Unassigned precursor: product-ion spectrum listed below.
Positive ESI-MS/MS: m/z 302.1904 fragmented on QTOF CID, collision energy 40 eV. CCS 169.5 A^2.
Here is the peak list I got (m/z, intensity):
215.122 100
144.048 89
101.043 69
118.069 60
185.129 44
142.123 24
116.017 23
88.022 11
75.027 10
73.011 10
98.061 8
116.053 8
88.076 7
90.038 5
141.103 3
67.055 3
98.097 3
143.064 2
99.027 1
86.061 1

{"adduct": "[M+H]+", "formula": "C14H27N3O2S", "groups": "tertiary amine; urea; thioether; morpholine", "smiles": "CC(NC(=O)N1CCCSCC1)C(C)N1CCOCC1", "name": "N-[3-(morpholin-4-yl)butan-2-yl]-1,4-thiazepane-4-carboxamide"}
